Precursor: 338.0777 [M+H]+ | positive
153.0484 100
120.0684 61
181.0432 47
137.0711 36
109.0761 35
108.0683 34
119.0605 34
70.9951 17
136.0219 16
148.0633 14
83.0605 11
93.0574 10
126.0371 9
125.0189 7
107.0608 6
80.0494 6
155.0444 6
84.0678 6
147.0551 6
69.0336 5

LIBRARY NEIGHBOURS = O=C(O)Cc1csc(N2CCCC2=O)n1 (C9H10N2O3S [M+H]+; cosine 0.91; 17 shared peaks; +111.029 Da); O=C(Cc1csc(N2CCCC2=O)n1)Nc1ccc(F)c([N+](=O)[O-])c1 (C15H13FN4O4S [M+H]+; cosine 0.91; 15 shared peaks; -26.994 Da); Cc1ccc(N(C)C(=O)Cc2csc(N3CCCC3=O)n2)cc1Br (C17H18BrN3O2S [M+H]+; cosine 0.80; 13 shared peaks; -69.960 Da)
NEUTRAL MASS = 337.0697
FORMULA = C15H13F2N3O2S
FRAGMENTS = 181.0432 C8H9N2OS+, 153.0484 C7H9N2S+, 136.0219 C7H6NS+, 69.0336 C4H5O+
SMILES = O=C(Cc1csc(N2CCCC2=O)n1)Nc1cc(F)ccc1F
INSTRUMENT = Bruker timsTOF Pro 2
COLLISION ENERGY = 60 eV
CCS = 177.1
